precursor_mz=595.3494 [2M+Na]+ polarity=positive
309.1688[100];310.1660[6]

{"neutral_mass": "286.1794", "formula": "C16H22N4O", "fragments": "309.1688 C16H22N4NaO+", "instrument": "Bruker timsTOF Pro 2", "collision_energy": "60 eV", "ccs": "249.9"}
